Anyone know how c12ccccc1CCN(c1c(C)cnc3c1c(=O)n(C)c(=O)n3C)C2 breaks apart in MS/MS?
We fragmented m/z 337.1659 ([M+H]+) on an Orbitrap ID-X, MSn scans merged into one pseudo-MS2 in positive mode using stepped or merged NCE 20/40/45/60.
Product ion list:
```text
94.0650   18.4,
122.0598   23.9,
132.0806   45.1 "C9H10N+",
149.0707   46.1,
176.0818   21.6 "C9H10N3O+",
206.0923   96.5 "C10H12N3O2+",
233.1033   68.0 "C11H13N4O2+",
337.1658   100.0 "C19H21N4O2+"
```
